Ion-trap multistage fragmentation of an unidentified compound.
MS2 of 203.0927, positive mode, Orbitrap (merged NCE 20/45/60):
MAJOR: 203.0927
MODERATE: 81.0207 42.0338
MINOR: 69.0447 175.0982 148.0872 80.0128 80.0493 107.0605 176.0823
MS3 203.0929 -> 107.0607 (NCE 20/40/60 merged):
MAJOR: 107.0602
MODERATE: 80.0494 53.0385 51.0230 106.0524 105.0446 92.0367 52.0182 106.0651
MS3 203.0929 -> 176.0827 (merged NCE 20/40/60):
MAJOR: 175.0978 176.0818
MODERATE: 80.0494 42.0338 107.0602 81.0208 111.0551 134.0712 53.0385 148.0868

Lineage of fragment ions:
C10H11N4O+ -(C4H4N2O)-> C6H7N2+
C10H11N4O+ -(CHN)-> C9H10N3O+
Q: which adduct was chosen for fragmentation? [M+H-H2O]+
Anyone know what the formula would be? C10H12N4O2
Molecular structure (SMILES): Cc1cnn(-c2c(C(=O)O)c(C)nn2C)c1
